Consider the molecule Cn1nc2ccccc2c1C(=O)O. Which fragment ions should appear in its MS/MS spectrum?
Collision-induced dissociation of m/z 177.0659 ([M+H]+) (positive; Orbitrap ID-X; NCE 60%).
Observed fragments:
- HIGH [30-100%]: 65.0383; 92.0492
- MID [5-30%]: 118.0523 [C7H6N2+]; 131.0601 [C8H7N2+]; 132.0679 [C8H8N2+]; 91.0414; 86.0032; 90.0335
- LOW [0-5%]: 104.0492; 95.0489; 106.0649; 89.0383
